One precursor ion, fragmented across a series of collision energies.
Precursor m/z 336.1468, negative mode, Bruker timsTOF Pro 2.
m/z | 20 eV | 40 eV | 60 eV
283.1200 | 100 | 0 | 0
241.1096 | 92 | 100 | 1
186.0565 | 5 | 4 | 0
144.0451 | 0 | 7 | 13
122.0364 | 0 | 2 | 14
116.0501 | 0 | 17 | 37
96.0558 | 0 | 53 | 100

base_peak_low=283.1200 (C15H15N4O2-); base_peak_high=96.0558 (C4H6N3-)
{"adduct": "[M-H]-", "fragments": "283.1200 C15H15N4O2-, 241.1096 C13H13N4O-, 144.0451 C9H6NO-, 122.0364 C5H4N3O-, 116.0501 C8H6N-, 96.0558 C4H6N3-", "formula": "C18H19N5O2", "smiles": "CC(=O)N1c2ccccc2CC1C(=O)Nc1cc(C)n(CCC#N)n1"}
